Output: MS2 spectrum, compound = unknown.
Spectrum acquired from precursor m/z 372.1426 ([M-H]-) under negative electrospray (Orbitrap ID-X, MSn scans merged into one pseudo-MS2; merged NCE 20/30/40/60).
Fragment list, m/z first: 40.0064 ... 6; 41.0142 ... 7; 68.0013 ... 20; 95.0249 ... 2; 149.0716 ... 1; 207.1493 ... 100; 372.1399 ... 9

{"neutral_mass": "373.1494", "precursor_ion": "C16H26N3O3S2-", "formula": "C16H27N3O3S2", "rdbe": "5", "groups": "amide, sulfone", "smiles": "CCCCC1CCC(C(=O)Nc2nnc(S(=O)(=O)CCC)s2)CC1", "name": "4-butyl-N-[5-(propylsulfonyl)-1,3,4-thiadiazol-2-yl]cyclohexanecarboxamide"}
